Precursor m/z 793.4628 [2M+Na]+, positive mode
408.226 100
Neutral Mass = 385.2365
Formula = C22H31N3O3
Instrument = Bruker timsTOF Pro 2
Collision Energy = stepped 20/40/60 eV
Ccs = 282.1
